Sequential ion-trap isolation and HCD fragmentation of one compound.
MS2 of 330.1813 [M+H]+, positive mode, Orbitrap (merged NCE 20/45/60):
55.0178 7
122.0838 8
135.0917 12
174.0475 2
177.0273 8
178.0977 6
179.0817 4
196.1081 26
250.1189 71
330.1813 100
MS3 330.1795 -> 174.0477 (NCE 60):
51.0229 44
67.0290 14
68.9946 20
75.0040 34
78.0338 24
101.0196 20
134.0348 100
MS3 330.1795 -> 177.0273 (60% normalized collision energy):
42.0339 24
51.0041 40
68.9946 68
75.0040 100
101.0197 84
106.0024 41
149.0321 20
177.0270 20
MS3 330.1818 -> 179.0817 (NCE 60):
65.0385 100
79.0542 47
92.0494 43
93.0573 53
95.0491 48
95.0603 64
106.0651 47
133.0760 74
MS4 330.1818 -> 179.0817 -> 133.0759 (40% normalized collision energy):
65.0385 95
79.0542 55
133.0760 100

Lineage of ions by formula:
C18H24N3O3+ -(C9H13NO)-> C9H11N2O2+ -(CH2O2)-> C8H9N2+
FORMULA	C18H23N3O3
SMILES	Cn1cncc1C1CN(C(=O)C2CC3C=CC2CC3)CC1C(=O)O
